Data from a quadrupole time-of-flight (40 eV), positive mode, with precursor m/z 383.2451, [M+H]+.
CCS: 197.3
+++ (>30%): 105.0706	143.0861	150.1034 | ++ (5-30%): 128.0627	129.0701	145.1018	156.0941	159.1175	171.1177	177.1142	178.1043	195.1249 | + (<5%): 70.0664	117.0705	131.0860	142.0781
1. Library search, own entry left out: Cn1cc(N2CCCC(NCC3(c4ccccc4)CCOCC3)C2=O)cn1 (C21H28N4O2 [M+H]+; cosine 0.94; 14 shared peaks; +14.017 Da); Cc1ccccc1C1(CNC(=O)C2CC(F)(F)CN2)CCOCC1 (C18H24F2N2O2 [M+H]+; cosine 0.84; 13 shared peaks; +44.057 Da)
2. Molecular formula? C22H30N4O2
3. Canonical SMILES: Cc1ccccc1C1(CNC2CCCN(c3cnn(C)c3)C2=O)CCOCC1
4. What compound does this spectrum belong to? 1-(1-methyl-1H-pyrazol-4-yl)-3-({[4-(2-methylphenyl)oxan-4-yl]methyl}amino)piperidin-2-one
